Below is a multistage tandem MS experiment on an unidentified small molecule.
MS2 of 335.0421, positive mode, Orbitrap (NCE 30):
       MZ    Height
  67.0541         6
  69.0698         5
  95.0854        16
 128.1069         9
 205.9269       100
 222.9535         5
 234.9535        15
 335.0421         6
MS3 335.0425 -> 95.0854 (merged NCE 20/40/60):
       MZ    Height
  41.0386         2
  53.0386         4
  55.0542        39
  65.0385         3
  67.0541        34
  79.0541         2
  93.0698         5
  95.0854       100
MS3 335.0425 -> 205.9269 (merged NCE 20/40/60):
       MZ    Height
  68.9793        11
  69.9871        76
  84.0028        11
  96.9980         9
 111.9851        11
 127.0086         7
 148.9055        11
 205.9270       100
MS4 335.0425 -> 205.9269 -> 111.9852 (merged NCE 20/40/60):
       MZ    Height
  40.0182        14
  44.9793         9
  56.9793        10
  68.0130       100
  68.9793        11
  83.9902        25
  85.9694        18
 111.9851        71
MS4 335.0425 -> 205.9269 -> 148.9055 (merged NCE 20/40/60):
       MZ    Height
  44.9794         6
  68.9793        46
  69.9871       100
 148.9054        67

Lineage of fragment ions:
C12H20BrN2O2S+ -(C5H9BrN2O2S)-> C7H11+
C12H20BrN2O2S+ -(C7H15NO)-> C5H5BrNOS+ -(CH3Br)-> C4H2NOS+
C12H20BrN2O2S+ -(C7H15NO)-> C5H5BrNOS+ -(C2H3NO)-> C3H2BrS+
ADDUCT: [M+H]+
FORMULA: C12H19BrN2O2S
SMILES: COc1nsc(CNCC(CO)CC2CC2)c1Br
